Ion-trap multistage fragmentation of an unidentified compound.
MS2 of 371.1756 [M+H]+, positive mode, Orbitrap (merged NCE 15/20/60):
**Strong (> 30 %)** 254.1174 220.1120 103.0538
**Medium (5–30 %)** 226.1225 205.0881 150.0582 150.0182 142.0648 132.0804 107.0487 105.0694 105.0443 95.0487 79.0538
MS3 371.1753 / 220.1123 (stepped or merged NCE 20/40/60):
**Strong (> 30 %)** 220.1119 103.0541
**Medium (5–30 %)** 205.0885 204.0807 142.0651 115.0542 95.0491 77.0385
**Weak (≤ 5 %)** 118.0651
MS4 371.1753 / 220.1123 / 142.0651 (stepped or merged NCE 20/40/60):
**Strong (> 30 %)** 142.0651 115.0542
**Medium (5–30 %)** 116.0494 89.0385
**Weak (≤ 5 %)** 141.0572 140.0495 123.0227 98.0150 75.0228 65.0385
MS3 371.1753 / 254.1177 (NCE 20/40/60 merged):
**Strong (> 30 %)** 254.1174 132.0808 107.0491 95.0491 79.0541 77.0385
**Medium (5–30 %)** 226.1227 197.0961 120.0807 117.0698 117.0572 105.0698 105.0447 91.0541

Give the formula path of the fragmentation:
C24H23N2O2+, minus C8H9NO2 gives C16H14N+, minus C6H6 gives C10H8N+
C24H23N2O2+, minus C8H7N gives C16H16NO2+
Q: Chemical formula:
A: C24H22N2O2
Q: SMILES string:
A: C(Oc1ccccc1)C(=O)NCC(c1ccccc1)c1c[nH]c2ccccc12
